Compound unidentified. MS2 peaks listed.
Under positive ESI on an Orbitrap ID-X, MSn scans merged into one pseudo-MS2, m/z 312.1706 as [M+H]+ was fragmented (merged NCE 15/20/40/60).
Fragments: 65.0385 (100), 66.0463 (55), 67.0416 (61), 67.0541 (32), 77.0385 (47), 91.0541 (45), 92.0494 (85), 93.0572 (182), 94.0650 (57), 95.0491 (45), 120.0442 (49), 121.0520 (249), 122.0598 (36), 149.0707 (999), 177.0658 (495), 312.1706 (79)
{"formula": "C18H21N3O2", "smiles": "O=C(Cn1nc(C2CC2)ccc1=O)NCCCc1ccccc1"}
